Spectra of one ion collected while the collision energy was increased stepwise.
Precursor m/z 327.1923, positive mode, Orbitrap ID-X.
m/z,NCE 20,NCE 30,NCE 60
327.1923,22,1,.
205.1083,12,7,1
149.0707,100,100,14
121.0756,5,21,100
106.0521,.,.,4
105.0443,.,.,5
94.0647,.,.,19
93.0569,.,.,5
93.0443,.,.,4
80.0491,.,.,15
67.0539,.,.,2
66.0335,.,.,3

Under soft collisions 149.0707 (C8H9N2O+) leads; under hard collisions 121.0756 (C7H9N2+) leads.
{"adduct": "[M+H]+", "fragments": "205.1083 C10H13N4O+, 149.0707 C8H9N2O+, 121.0756 C7H9N2+, 94.0647 C6H8N+, 80.0491 C5H6N+", "formula": "C17H22N6O", "smiles": "Cn1ncc(C(=O)N2CCCC(c3ccnc(N)n3)C2)c1C1CC1"}
